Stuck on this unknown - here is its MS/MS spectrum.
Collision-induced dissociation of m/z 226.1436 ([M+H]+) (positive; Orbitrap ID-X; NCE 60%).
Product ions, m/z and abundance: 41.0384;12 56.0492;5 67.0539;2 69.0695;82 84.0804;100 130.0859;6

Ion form [M+H]+; neutral M computed as 226.1436 - 1.0073 = 225.1363.
5 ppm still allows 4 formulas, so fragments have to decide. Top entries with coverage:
C10H21F2NS +0.2 ppm, 97%
C12H19NO3 -0.8 ppm, 100%
C7H20ClN5O +3.0 ppm, 0%
C6H20N5O2P +3.8 ppm, 99%
Highest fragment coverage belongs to C12H19NO3, which deviates by -0.8 ppm and has RDBE 4.
Diagnostic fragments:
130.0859 C6H12NO2+, loss of C6H8O
84.0804 C5H10N+, loss of C7H10O3; tetrahydropyridinium (piperidine type)
69.0695 C5H9+, loss of C7H11NO3
56.0492 C3H6N+, loss of C9H14O3
41.0384 C3H5+, loss of C9H15NO3
ID: O=C(O)C1CCCCN1C(=O)C1CCCC1  FORMULA: C12H19NO3
